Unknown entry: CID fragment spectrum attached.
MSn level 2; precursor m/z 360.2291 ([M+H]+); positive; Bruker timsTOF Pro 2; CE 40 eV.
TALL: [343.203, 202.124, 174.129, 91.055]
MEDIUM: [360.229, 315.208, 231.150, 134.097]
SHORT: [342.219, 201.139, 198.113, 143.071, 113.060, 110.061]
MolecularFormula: C20H29N3O3. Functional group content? amide; tertiary amine; benzene ring; piperidine. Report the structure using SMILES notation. NC(=O)C1(CNC(=O)C2CCCN(Cc3ccccc3)C2)CCOCC1.
